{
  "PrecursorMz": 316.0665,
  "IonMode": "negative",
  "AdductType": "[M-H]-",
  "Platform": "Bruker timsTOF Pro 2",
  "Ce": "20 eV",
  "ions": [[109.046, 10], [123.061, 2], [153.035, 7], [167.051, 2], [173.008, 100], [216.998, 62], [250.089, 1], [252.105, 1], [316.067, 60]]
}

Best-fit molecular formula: C13H16FNO5S
What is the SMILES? CCC1(O)CN(S(=O)(=O)c2cc(C(=O)O)cc(F)c2C)C1
